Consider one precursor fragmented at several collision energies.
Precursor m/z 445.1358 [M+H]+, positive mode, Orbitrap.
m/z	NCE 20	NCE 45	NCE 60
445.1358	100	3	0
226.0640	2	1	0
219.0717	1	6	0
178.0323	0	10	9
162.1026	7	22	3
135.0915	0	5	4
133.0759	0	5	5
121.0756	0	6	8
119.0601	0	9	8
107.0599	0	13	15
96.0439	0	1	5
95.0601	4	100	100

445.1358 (C21H25N4O3S2+) is most intense at low collision energy but is overtaken by 95.0601 (C5H7N2+) at high collision energy.
For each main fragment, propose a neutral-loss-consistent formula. 178.0323 C9H8NOS+; 162.1026 C9H12N3+; 107.0599 C6H7N2+; 95.0601 C5H7N2+. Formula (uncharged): C21H24N4O3S2. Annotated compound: 1-{[5-(2-CYCLOPENTYL-1,3-OXAZOL-5-YL)THIOPHEN-2-YL]SULFONYL}-4-(PYRIDIN-2-YL)PIPERAZINE. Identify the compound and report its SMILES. O=S(=O)(c1ccc(-c2cnc(C3CCCC3)o2)s1)N1CCN(c2ccccn2)CC1.
